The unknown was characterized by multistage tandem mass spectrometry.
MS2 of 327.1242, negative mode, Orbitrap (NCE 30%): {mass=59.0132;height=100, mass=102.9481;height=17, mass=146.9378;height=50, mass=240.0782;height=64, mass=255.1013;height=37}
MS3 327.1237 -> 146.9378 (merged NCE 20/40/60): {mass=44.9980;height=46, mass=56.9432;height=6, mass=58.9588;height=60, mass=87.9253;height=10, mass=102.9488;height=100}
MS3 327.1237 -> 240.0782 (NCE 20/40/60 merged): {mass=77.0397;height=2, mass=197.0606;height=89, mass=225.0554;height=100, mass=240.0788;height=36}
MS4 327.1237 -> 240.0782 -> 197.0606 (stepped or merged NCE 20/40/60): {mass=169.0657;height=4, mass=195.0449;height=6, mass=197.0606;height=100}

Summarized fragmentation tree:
C19H19O5- -(C4H7O2)-> C15H12O3- -(C2H3O)-> C13H9O2-
Question: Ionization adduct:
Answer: [M-H]-
Question: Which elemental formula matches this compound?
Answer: C19H20O5
Question: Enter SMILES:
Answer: COc1ccc(C(=O)C(CCC(=O)O)c2ccc(OC)cc2)cc1
